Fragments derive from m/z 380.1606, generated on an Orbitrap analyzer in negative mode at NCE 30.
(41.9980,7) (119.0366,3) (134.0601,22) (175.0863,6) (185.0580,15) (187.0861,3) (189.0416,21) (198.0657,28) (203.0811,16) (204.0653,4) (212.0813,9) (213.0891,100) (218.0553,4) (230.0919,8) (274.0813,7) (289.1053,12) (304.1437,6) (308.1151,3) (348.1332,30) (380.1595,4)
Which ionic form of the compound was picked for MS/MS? [M-H]-. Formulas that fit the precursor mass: C13H28Cl2F3N5 (+1.3 ppm), C21H23N3O4 (-2.6 ppm), C17H19N9O2 (+4.5 ppm); 39 CHNOPSFCl formulas within 5 ppm. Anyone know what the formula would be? C21H23N3O4. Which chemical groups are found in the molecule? ester, amide, methoxy, benzene ring, pyridine. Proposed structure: COC(=O)C(Cc1ccccc1)NC(=O)c1cc(C(C)C)nc2onc(C)c12. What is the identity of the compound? EiM08-20111.
